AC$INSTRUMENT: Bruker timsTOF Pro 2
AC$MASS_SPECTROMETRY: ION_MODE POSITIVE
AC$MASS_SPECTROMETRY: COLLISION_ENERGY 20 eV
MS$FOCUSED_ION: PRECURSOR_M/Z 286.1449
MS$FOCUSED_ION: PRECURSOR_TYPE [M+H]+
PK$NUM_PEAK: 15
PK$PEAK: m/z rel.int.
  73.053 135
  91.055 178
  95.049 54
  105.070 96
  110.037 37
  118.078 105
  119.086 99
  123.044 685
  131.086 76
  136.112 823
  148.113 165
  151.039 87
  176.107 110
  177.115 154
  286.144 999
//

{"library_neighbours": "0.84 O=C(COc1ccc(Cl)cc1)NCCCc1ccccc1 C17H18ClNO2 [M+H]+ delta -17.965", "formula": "C17H19NO3", "precursor_ion": "C17H20NO3+", "fragments": "177.115 C11H15NO+; 176.107 C11H14NO+; 148.113 C10H14N+; 136.112 C9H14N+; 123.044 C7H7O2+; 118.078 C9H10+; 91.055 C7H7+; 73.053 C3H7NO+", "diagnostic_ions": "91.055 = benzyl/tropylium", "groups": "amide; phenol; benzene ring", "smiles": "O=C(COc1ccc(O)cc1)NCCCc1ccccc1", "name": "2-(4-hydroxyphenoxy)-N-(3-phenylpropyl)acetamide"}
